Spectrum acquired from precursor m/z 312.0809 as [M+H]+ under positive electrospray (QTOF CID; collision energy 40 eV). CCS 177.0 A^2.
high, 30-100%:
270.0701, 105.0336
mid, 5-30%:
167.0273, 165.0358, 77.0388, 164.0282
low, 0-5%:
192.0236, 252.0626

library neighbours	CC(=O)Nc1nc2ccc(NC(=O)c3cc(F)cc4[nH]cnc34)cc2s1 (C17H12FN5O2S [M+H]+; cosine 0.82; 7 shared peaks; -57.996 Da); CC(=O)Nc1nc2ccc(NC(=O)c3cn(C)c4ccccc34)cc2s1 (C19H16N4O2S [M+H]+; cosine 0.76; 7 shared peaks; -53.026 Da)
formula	C16H13N3O2S
neutral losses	C2H2O (ketene) to 270.0701
diagnostic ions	105.0336 = benzoyl, 77.0388 = phenyl
smiles	CC(=O)Nc1nc2ccc(NC(=O)c3ccccc3)cc2s1
name	N-(2-acetamido-1,3-benzothiazol-6-yl)benzamide
